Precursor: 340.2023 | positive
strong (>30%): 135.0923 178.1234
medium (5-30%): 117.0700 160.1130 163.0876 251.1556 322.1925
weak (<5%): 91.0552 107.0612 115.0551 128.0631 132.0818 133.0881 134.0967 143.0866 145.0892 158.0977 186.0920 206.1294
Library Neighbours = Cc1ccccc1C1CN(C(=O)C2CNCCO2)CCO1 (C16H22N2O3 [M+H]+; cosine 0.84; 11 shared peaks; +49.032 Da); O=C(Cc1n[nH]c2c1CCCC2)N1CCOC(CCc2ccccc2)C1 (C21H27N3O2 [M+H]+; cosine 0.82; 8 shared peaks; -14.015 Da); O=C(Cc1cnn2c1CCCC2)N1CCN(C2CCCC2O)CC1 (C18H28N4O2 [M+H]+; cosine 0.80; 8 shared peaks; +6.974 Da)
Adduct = [M+H]+
Neutral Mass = 339.1947
Formula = C20H25N3O2
Fragments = 178.1234 C11H16NO+; 163.0876 C9H11N2O+; 135.0923 C8H11N2+
Smiles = CC1(c2ccccc2)CN(C(=O)Cc2n[nH]c3c2CCCC3)CCO1
Instrument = Bruker timsTOF Pro 2
Collision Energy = 40 eV
Ccs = 184.6
